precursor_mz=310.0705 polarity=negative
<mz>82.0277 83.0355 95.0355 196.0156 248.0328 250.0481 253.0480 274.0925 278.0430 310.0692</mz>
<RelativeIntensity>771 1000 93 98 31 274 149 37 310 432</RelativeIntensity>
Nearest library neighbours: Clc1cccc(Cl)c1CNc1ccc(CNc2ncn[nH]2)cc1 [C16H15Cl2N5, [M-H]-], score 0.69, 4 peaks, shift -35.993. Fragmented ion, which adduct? [M-H]-. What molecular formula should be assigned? C12H14ClN5O3. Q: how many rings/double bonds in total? 8. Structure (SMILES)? COc1cc(CNc2ncn[nH]2)cc(Cl)c1OCC(N)=O. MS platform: Orbitrap ID-X. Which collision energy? merged NCE 15/20/30/60.
